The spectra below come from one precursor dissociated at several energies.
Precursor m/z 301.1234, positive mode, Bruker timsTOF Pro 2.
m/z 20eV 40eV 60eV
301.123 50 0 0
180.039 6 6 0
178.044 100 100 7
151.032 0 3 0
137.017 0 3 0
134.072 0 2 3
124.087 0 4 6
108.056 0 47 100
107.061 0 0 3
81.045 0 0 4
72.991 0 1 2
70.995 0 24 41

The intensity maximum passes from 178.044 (C8H8N3S+) at low energy to 108.056 (C5H6N3+) at high energy.
ADDUCT: [M+H]+
FORMULA: C14H16N6S
SMILES: CCc1cc(NCc2csc(-c3ccn(C)n3)n2)ncn1
NAME: 6-ethyl-N-{[2-(1-methyl-1H-pyrazol-3-yl)-1,3-thiazol-4-yl]methyl}pyrimidin-4-amine
